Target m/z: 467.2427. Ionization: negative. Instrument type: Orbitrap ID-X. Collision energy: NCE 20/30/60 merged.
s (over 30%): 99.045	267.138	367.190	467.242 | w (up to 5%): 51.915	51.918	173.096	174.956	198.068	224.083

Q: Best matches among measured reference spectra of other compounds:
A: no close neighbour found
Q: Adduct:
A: [M-H]-
Q: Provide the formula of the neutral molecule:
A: C28H36O6
Q: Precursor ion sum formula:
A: C28H35O6-
Q: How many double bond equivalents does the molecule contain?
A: 11
Q: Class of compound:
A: Diphenylmethanes
Q: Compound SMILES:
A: c1cc(C2(c3ccc(OC(C)(CC)C(=O)O)cc3)CCCCC2)ccc1OC(C)(CC)C(=O)O
Q: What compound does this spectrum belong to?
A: clinofibrate
